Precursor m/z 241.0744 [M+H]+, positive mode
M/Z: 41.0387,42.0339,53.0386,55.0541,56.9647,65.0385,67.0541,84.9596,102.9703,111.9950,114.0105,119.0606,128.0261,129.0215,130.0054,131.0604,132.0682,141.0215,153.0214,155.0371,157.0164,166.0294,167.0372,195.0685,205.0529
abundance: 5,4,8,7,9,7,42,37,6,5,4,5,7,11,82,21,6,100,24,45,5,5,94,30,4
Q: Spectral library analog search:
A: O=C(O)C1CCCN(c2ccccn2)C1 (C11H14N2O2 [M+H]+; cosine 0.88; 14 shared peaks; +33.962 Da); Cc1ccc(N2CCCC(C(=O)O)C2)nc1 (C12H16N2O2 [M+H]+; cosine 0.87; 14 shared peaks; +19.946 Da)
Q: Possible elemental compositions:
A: C6H10F2N4O4 (+0.5 ppm), C8H16O6S (+1.5 ppm), C11H13ClN2O2 (+2.4 ppm), C9H18ClO3P (-4.5 ppm); 8 CHNOPSFCl formulas within 5 ppm
Q: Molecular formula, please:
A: C11H13ClN2O2
Q: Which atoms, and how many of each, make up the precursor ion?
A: C11H14ClN2O2+
Q: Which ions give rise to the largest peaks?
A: 195.0685 C10H12ClN2+, 167.0372 C8H8ClN2+, 155.0371 C7H8ClN2+, 141.0215 C6H6ClN2+, 67.0541 C5H7+
Q: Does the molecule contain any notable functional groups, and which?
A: carboxylic acid, pyridine, piperidine, aryl chloride
Q: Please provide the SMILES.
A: O=C(O)C1CCCN(c2ncccc2Cl)C1
Q: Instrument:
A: Orbitrap ID-X
Q: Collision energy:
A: NCE 60
